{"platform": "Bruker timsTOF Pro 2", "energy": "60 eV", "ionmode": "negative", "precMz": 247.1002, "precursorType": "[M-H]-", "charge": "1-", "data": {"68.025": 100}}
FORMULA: C12H13FN4O
SMILES: CC(CC(=O)Nc1ccc(F)cc1)n1cncn1
